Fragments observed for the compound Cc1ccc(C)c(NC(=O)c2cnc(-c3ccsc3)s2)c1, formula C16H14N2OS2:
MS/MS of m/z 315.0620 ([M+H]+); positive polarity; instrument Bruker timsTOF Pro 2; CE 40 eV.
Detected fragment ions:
{124.0218: 3; 126.9676: 3; 136.0222: 5; 165.9784: 22 <C7H4NS2+>; 167.9940: 100 <C7H6NS2+>; 193.9740: 6 <C8H4NOS2+>; 315.0632: 4 <C16H15N2OS2+>}
Ion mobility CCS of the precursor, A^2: 172.2
